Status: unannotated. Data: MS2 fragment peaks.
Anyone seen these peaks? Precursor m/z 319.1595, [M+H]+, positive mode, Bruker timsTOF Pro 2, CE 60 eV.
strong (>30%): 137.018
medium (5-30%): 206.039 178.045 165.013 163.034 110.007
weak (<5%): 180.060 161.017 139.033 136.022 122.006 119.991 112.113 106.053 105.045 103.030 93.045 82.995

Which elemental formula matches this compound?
C16H22N4OS
Give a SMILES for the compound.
Cc1nc(N)c2c(C)c(C(=O)N3CC(C)CC(C)C3)sc2n1
